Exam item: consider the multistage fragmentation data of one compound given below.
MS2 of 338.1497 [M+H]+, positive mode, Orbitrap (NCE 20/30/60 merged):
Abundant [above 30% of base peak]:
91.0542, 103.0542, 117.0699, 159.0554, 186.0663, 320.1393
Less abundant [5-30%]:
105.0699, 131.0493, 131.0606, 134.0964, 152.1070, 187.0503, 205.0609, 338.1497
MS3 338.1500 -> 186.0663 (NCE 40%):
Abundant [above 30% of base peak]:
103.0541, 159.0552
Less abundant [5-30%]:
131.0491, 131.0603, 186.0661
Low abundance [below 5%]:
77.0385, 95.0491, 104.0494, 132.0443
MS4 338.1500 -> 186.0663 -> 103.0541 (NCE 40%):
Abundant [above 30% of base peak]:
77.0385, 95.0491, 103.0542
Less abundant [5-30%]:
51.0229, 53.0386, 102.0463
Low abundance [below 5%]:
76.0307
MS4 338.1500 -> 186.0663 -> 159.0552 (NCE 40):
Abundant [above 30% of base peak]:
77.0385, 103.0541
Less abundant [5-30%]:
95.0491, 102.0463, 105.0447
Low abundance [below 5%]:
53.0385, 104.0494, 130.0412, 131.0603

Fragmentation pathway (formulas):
C19H20N3O3+ -(C9H12O2)-> C10H8N3O+ -(C2HN3O)-> C8H7+
C19H20N3O3+ -(C9H12O2)-> C10H8N3O+ -(CHN)-> C9H7N2O+
1. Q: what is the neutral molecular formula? C19H19N3O3
2. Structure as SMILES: O=C(Cc1n[nH]c(=O)c2ccccc12)NC(CO)Cc1ccccc1
